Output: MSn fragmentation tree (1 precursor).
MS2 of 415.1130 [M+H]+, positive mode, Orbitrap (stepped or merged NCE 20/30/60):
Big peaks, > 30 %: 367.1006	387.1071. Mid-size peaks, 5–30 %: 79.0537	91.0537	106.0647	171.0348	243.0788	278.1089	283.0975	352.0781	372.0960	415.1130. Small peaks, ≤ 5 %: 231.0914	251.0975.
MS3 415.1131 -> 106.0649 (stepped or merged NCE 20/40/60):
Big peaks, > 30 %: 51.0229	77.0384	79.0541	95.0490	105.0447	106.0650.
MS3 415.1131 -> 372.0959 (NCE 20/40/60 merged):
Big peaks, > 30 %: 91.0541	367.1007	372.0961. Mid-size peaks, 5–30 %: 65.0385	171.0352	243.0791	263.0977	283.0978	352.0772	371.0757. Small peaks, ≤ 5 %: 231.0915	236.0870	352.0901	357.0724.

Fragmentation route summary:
C22H16FN6S+ -(HN3)-> C22H15FN3S+
- From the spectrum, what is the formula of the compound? C22H15FN6S
- Resolved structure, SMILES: Cc1ccc(-n2nnnc2-c2cnc(-c3cccs3)nc2-c2ccccc2F)cc1
